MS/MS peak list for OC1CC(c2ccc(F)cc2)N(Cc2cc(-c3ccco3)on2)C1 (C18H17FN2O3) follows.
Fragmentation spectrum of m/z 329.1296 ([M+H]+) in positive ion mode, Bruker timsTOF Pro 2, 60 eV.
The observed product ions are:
# s above 30% of base peak
95.014 / 109.046 [C7H6F+] / 146.053 [C10H7F+] / 162.072 [C10H9FN+]
# m 5-30%
115.055 [C9H7+] / 133.046 [C9H6F+] / 135.060 [C9H8F+]
Collision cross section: 178.9
